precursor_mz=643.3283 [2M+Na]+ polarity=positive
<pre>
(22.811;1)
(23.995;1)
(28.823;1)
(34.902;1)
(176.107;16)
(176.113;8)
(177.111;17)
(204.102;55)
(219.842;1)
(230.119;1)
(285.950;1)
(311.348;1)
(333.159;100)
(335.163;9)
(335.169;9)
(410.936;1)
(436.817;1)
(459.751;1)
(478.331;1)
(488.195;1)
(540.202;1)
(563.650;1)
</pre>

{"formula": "C19H22N2O2", "groups": "amide, benzene ring", "smiles": "CN(C(=O)CCCC(=O)N(C)c1ccccc1)c1ccccc1", "name": "N,N'-dimethyl-N,N'-diphenylpentanediamide", "instrument": "Bruker timsTOF Pro 2", "collision_energy": "60 eV", "ccs": "268.1"}
